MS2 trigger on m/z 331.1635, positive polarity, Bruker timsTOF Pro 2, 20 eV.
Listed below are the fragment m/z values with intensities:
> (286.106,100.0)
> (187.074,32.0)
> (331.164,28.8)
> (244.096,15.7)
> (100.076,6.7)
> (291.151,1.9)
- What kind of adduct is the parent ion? [M+H]+
- Determine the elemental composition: C16H21F3N2O2
- Give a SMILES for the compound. CN(C)C(=O)CCNC(=O)C(C)(C)c1cccc(C(F)(F)F)c1
